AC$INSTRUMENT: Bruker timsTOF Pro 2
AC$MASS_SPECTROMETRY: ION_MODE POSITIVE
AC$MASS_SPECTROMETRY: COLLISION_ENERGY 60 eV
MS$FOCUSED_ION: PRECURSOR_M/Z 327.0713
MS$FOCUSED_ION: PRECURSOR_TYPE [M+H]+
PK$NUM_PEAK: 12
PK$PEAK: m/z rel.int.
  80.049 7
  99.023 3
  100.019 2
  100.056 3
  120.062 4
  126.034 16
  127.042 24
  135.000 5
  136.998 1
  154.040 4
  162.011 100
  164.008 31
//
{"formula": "C15H13ClF2N2O2", "smiles": "O=C(c1ccc2ccc(Cl)cc2n1)N1CC(F)(F)CC1CO"}
